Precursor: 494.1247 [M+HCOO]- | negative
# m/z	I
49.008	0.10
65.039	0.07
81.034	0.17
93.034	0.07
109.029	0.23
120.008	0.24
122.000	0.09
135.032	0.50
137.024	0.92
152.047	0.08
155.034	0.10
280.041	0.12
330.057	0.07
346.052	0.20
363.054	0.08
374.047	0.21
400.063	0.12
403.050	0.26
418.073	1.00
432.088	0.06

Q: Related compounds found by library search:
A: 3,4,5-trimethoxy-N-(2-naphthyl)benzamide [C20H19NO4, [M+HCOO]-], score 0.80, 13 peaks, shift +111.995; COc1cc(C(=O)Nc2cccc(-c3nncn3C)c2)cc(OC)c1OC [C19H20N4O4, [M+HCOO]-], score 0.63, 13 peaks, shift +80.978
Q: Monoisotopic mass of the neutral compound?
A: 449.1275
Q: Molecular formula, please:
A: C25H20FNO6
Q: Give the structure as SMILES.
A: COc1cc(C(=O)Nc2ccc3oc(-c4ccccc4F)cc(=O)c3c2)cc(OC)c1OC
Q: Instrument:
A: Orbitrap ID-X
Q: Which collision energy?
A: NCE 60%
